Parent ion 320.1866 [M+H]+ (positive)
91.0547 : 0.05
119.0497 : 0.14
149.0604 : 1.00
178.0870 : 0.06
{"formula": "C18H25NO4", "fragments": "178.0870 C10H12NO2+, 149.0604 C9H9O2+, 119.0497 C8H7O+, 91.0547 C7H7+", "diagnostic_ions": "91.0547 = benzyl/tropylium", "smiles": "C1C(O)C(O)CN(Cc2cccc(C(=O)OC)c2)C12CCCC2", "instrument": "Bruker timsTOF Pro 2", "collision_energy": "40 eV", "ccs": "178.2"}
